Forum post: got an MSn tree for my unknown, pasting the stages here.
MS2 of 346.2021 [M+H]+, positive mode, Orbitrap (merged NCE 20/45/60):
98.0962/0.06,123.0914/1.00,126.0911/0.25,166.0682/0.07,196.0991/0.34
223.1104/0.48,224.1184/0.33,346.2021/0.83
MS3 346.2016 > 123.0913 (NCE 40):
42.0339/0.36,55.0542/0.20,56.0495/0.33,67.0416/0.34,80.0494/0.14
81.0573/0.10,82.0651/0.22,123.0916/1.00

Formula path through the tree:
C21H24N5+ -(C14H13N3)-> C7H11N2+
{"formula": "C21H23N5", "smiles": "Cc1cccn2cc(-c3ccc(NC(C)c4cc(C)n(C)n4)cc3)nc12"}
